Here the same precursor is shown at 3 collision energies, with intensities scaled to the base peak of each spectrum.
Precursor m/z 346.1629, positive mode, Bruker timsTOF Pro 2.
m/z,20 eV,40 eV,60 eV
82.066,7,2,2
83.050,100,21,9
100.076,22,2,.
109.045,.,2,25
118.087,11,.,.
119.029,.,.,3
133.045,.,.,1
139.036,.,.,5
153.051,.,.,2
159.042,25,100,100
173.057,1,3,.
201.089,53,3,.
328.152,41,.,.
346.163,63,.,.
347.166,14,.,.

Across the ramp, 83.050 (C5H7O+) is the base peak at the low end and 159.042 (C8H6F3+) at the high end.
{"adduct": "[M+H]+", "fragments": "328.152 C17H21F3NO2+; 201.089 C11H12F3+; 159.042 C8H6F3+; 118.087 C5H12NO2+; 109.045 C7H6F+; 100.076 C5H10NO+; 83.050 C5H7O+", "formula": "C17H22F3NO3", "smiles": "CCC(Cc1ccc(C(F)(F)F)cc1)C(=O)NCC1(O)CCOC1"}
